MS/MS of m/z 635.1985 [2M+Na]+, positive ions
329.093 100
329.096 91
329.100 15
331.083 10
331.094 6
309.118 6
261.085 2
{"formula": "C15H18N2O3S", "instrument": "Bruker timsTOF Pro 2", "collision_energy": "stepped 20/40/60 eV", "ccs": "250.1"}
